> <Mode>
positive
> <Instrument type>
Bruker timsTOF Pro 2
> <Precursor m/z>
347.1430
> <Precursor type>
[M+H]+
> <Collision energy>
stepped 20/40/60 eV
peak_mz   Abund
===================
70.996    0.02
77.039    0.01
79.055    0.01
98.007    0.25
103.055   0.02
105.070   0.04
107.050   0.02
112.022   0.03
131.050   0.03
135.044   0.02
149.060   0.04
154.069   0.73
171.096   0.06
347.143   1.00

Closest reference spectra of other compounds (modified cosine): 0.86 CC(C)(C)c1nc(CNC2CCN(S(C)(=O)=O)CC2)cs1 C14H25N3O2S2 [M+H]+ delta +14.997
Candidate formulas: C11H28ClN4O2PS (-0.5 ppm), C18H22N2O3S (+1.8 ppm), C13H17F3N6O2 (-2.3 ppm), C19H15FN6 (+4.3 ppm), C15H18N6O4 (-9.3 ppm); 78 CHNOPSFCl formulas within 10 ppm
What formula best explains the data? C18H22N2O3S
Write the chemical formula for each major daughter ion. 171.096 C8H15N2S+, 154.069 C8H12NS+, 149.060 C9H9O2+, 105.070 C8H9+, 98.007 C4H4NS+
Report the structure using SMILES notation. c1cc(C(=O)O)ccc1CCC(=O)NCc1csc(C(C)(C)C)n1
